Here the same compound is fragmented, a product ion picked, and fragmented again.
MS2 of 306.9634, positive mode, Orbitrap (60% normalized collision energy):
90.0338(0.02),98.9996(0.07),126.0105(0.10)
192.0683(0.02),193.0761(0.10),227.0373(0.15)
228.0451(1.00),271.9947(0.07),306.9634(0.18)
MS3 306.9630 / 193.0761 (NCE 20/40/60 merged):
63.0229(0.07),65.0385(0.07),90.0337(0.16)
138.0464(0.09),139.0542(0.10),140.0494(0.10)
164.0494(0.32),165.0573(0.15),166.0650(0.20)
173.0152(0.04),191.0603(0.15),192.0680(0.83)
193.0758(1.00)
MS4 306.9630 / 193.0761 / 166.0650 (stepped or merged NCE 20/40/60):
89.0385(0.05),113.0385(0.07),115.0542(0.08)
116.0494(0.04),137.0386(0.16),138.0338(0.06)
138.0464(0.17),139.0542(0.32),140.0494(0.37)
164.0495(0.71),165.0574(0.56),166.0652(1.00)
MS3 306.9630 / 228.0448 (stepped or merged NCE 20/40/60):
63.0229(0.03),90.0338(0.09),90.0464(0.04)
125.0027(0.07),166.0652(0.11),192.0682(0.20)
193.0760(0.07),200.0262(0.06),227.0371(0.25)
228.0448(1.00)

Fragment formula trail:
C13H9BrClN2+, minus BrCl gives C13H9N2+, minus CHN gives C12H8N+
C13H9BrClN2+, minus Br gives C13H9ClN2+
{"adduct": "[M+H]+", "formula": "C13H8BrClN2", "smiles": "Clc1ccc2nc(-c3cccc(Br)c3)[nH]c2c1"}
